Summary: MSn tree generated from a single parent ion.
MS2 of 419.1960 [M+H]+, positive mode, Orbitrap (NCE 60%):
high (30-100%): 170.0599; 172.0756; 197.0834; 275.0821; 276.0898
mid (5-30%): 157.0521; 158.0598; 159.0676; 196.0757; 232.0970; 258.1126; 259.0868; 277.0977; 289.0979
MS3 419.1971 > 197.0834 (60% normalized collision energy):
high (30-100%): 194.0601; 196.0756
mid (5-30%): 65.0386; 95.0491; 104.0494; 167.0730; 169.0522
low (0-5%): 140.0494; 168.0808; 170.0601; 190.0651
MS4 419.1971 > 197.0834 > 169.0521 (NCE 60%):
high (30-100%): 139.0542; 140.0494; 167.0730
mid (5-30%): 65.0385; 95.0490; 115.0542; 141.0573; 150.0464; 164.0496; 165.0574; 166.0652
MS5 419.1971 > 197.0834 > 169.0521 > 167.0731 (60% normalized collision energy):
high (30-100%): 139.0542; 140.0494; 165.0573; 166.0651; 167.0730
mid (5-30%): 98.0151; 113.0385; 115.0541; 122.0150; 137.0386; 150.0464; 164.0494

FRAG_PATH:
C25H27N2O4+ -(C12H16NO3)-> C13H11NO+ -(C2H4)-> C11H7NO+
1. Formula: C25H26N2O4
2. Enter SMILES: c12ccccc1N(CC)C(=CC=Cc1oc3ccccc3[n+]1CCCCCC(=O)[O-])O2
3. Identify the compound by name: CY2
